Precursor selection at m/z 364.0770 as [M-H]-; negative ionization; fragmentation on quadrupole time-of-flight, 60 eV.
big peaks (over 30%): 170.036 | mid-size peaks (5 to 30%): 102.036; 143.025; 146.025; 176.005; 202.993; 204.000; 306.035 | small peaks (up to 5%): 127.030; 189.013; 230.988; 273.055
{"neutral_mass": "365.0834", "fragments": "306.035 C16H8N3O2S-; 143.025 C8H3N2O-; 102.036 C7H4N-", "formula": "C19H15N3O3S", "smiles": "COc1ccc(-c2csc(NC(=O)c3ccc(C#N)cc3)n2)cc1OC", "name": "4-cyano-N-[4-(3,4-dimethoxyphenyl)-1,3-thiazol-2-yl]benzamide"}
